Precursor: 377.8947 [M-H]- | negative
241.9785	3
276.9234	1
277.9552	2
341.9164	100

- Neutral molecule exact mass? 378.9022
- Molecular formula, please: C8H8Cl3N3O4S2
- What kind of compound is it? Benzenesulfonamides
- Groups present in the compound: aniline nitrogen; sulfonamide; benzene ring
- Candidate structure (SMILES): Nc1cc(C(Cl)=C(Cl)Cl)c(S(N)(=O)=O)cc1S(N)(=O)=O
- Name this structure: Clorsulon
- Which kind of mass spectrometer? Orbitrap ID-X
- CE: NCE 20
